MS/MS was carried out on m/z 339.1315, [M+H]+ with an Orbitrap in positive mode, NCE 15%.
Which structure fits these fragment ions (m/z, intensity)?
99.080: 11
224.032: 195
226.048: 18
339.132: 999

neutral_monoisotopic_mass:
338.1242
Precursor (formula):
C17H18F3N2O2+
Identify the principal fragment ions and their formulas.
224.032 C11H5F3NO+
Which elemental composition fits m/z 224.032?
C11H5F3NO+
For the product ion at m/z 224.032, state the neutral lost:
C6H13NO
Formula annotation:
C17H17F3N2O2
What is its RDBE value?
9
Structural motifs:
amide; benzene ring; pyridine; trifluoromethyl
Structure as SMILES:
O=C(NCC1CCCOC1)c1cnc2ccccc2c1C(F)(F)F
